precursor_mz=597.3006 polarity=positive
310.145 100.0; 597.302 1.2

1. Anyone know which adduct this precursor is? [2M+Na]+
2. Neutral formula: C14H25NO3S
3. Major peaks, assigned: 310.145 C14H25NNaO3S+
4. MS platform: Bruker timsTOF Pro 2
5. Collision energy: 20 eV
6. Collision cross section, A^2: 243.8
